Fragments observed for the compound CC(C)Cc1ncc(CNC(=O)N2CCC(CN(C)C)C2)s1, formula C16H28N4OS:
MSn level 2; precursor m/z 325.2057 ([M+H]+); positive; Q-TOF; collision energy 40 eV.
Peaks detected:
**ABUNDANT [> 30 %]** 112.022 [C5H6NS+], 155.119 [C8H15N2O+], 154.069 [C8H12NS+], 197.075 [C9H13N2OS+]
**LESS ABUNDANT [5–30 %]** 98.006 [C4H4NS+], 142.069 [C7H12NS+]
**LOW ABUNDANCE [≤ 5 %]** 84.081 [C5H10N+], 154.021 [C6H6N2OS+], 129.139 [C7H17N2+], 155.027 [C6H7N2OS+]
CCS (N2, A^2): 175.9
